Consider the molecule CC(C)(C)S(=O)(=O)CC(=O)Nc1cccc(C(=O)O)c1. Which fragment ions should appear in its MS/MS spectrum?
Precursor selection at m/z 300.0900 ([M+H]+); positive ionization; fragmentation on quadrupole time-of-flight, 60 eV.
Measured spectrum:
High, above 30% of base peak	77.040 [C6H5+] 91.055 92.050 [C6H6N+] 94.066 [C6H8N+]
Mid, 5-30%	78.036 89.038 [C7H5+] 93.036 [C3H9OS+] 93.058 [C6H7N+] 106.067 [C7H8N+] 120.046 [C7H6NO+] 132.044 [C8H6NO+] 134.061 [C8H8NO+]
CCS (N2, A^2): 173.3
